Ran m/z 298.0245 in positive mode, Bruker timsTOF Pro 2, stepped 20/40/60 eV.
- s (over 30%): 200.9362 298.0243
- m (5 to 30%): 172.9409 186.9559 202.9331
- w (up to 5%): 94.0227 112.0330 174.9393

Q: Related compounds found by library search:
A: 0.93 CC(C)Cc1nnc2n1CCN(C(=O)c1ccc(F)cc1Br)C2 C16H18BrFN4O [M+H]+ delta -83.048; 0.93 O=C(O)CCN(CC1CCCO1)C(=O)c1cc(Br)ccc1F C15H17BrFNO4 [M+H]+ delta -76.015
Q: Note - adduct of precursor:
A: [M+H-NH3]+
Q: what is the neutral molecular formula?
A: C13H16BrFN2O
Q: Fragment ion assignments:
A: 200.9362 C7H3BrFO+; 172.9409 C6H3BrF+; 94.0227 C6H3F+
Q: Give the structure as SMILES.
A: NCC1CCCCN1C(=O)c1ccc(F)cc1Br
